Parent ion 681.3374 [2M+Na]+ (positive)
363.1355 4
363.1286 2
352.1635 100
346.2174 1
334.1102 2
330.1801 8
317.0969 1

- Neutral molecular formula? C18H23N3O3
- MS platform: Bruker timsTOF Pro 2
- Energy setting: 40 eV
- Collision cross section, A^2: 256.7
